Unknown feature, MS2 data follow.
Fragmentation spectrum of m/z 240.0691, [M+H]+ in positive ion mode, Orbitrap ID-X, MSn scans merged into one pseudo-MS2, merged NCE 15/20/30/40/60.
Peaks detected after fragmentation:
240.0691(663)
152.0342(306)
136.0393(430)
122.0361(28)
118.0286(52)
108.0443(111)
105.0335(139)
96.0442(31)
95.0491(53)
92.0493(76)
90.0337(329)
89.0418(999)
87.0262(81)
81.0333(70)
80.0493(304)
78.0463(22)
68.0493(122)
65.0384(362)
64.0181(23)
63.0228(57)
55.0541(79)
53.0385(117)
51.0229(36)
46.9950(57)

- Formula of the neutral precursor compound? C11H13NO3S
- Compound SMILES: O=C(O)c1cccc(N=S2(=O)CCCC2)c1
